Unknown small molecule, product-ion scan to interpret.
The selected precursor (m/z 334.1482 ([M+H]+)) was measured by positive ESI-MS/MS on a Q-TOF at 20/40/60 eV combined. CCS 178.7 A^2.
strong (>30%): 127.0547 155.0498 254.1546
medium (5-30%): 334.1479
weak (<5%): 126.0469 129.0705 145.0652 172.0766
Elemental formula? C18H23NO3S
What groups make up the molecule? amide; benzene ring
Assigned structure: CCC(CC)(CNC(=O)c1ccc2ccccc2c1)S(C)(=O)=O
